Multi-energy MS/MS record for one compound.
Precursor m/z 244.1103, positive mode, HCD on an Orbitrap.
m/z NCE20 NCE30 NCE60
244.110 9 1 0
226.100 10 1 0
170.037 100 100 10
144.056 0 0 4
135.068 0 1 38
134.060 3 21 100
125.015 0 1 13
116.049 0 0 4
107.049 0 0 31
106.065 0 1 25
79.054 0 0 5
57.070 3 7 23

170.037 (C8H9ClNO+) rules the low-energy spectrum, and 134.060 (C8H8NO+) rules the high-energy one.
adduct: [M+H]+
fragments: 170.037 C8H9ClNO+; 135.068 C8H9NO+; 134.060 C8H8NO+; 125.015 C7H6Cl+; 107.049 C7H7O+; 106.065 C7H8N+; 57.070 C4H9+
formula: C12H18ClNO2
name: Hoku-81
smiles: Oc1ccc(C(O)CNC(C)(C)C)c(Cl)c1
